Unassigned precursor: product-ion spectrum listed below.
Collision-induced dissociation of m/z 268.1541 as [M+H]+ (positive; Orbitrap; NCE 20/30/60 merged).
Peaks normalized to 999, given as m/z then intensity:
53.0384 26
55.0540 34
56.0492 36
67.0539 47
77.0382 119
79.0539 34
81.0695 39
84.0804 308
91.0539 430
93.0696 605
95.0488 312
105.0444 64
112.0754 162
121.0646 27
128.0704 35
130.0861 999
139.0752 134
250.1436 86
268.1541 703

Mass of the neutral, [M+H]+ basis: 268.1541 - 1.0073 = 267.1468 Da
Candidate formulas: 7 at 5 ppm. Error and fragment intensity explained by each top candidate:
C14H21NO4 -0.9 ppm, 98%
C8H22N5O3P +3.0 ppm, 48%
C7H21N7O2S -3.4 ppm, 51%
C15H22FNS +4.2 ppm, 48%
C7H18FN7O3 +4.9 ppm, 53%
Fragments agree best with C14H21NO4, which has 5 rings plus double bonds and a -0.9 ppm error.
Annotated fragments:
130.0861 C6H12NO2+, loss of C8H10O2
95.0488 C6H7O+, loss of C8H15NO3
93.0696 C7H9+, loss of C7H13NO4
91.0539 C7H7+, loss of C7H15NO4
84.0804 C5H10N+, loss of C9H12O4; tetrahydropyridinium (piperidine type)
Possible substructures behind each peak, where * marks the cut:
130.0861 *N1CCCC(C(=O)O)C1
84.0804 *C1CCCN(*)C1
Best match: C1C(C(=O)N2CCCC(C(=O)O)C2)C12CCOCC2 [C14H21NO4]
